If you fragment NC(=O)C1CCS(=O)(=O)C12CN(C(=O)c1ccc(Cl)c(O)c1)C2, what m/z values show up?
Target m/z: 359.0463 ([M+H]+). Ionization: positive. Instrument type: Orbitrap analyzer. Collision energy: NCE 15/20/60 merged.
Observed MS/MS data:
m/z (Th)	rel. int.	label
188.0377	1.000	C7H10NO3S+
154.9892	0.526	C7H4ClO2+
170.0272	0.478	C7H8NO2S+
108.0441	0.441	C6H6NO+
123.0678	0.265
172.0161	0.223	C7H7ClNO2+
94.0647	0.215	C6H8N+
122.0599	0.179	C7H8NO+
98.9992	0.157	C5H4Cl+
359.0463	0.142	C14H16ClN2O5S+
80.0491	0.131	C5H6N+
124.0757	0.122	C7H10NO+
145.0047	0.110
155.0010	0.109
67.0539	0.096	C5H7+
129.0097	0.095	C6H6ClO+
